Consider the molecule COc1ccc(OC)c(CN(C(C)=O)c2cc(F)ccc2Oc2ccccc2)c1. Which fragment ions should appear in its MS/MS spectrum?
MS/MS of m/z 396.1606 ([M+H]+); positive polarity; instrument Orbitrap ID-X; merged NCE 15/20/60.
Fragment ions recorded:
strong (>30%): 121.0646 151.0752
medium (5-30%): 91.0539 123.0802 139.0753
weak (<5%): 95.0489
